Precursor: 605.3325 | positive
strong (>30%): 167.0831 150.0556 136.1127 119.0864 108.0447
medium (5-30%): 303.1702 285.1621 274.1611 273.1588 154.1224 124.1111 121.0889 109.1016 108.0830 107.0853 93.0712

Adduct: [2M+H]+
Formula: C17H22N2O3
Fragments: 167.0831 C8H11N2O2+, 150.0556 C8H8NO2+, 136.1127 C9H14N+, 119.0864 C9H11+, 108.0447 C6H6NO+
Smiles: O=C(CCc1ccc(=O)[nH]c1)NCC12CC1COC21CCC1
Instrument: Bruker timsTOF Pro 2
Collision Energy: 60 eV
Ccs: 232.9
